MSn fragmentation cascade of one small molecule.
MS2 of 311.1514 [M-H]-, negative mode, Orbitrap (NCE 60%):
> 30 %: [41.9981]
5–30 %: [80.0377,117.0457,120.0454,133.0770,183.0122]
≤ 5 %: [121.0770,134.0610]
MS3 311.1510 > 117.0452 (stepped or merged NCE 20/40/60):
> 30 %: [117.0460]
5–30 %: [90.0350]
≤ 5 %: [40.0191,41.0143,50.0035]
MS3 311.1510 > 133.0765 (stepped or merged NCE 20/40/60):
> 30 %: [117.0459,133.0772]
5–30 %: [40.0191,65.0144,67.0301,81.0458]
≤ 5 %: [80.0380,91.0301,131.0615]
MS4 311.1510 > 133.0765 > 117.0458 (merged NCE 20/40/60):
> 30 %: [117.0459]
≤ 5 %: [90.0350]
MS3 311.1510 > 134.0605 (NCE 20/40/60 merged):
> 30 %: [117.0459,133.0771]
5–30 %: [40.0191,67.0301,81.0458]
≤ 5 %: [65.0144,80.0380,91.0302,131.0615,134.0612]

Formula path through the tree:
C17H19N4O2- -(C10H14N2O2)-> C7H5N2-
C17H19N4O2- -(C9H10N2O2)-> C8H9N2- -(CH4)-> C7H5N2-
C17H19N4O2- -(C9H11N3O)-> C8H8NO-
1. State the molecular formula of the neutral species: C17H20N4O2
2. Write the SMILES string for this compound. CNC(=O)c1cccc(C(=O)N2CCCCC2c2ccn[nH]2)c1
